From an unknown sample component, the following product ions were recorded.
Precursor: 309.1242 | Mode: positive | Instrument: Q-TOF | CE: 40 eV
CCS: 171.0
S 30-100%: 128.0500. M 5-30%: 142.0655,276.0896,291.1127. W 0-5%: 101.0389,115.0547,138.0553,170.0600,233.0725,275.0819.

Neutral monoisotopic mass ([M+H]+): 309.1242 - 1.0073 = 308.1169 Da
10 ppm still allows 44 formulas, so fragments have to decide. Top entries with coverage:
C11H16N8OS +0.5 ppm, 100%
C15H17FN2O4 -1.0 ppm, 98%
C18H16N2O3 +2.7 ppm, 98%
C13H17ClN6O +5.5 ppm, 98%
C12H17N6O2P +6.0 ppm, 100%
Rather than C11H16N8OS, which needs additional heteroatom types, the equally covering C18H16N2O3 is selected (+2.7 ppm, RDBE 12).
Main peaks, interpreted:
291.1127 C18H15N2O2+, loss of water (H2O)
276.0896 C17H12N2O2+, loss of CH5O
128.0500 C9H6N+, loss of C9H11NO3
The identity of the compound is COc1ccc(NC(=O)c2nccc3ccccc23)c(OC)c1, formula C18H16N2O3.
